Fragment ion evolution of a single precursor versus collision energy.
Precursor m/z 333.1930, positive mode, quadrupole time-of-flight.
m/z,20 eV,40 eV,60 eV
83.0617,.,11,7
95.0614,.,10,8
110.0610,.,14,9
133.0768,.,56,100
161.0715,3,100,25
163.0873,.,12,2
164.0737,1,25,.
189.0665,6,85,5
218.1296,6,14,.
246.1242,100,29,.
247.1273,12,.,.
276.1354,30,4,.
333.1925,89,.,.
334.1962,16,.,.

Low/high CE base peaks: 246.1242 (C13H16N3O2+) / 133.0768 (C8H9N2+).
{"adduct": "[M+H]+", "formula": "C17H24N4O3", "smiles": "c1cn(C)c(C2C(C(=O)N3CCCCO3)CCC(=O)N2C2CC2)n1"}
